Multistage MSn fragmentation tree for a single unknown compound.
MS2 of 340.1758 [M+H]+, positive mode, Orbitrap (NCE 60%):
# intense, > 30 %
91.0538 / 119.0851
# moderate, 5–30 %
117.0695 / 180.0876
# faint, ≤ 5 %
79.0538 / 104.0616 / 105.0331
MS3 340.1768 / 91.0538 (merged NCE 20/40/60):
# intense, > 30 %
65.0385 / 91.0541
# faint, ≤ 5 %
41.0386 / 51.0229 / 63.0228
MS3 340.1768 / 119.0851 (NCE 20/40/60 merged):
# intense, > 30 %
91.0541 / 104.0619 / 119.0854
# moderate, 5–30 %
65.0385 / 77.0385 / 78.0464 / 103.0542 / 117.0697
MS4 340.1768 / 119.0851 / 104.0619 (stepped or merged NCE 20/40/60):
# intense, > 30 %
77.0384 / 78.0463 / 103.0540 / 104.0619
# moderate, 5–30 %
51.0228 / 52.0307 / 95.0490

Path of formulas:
C18H22N5O2+, minus C11H15N5O2 gives C7H7+
C18H22N5O2+, minus C9H11N5O2 gives C9H11+, minus CH3 gives C8H8+
Which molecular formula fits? C18H21N5O2. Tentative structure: CCc1ccc(CN(C(C)=O)c2nc3nc(C)c(C)c(=O)n3[nH]2)cc1. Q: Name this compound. N-{5,6-DIMETHYL-7-OXO-4H,7H-[1,2,4]TRIAZOLO[1,5-A]PYRIMIDIN-2-YL}-N-[(4-ETHYLPHENYL)METHYL]ACETAMIDE.
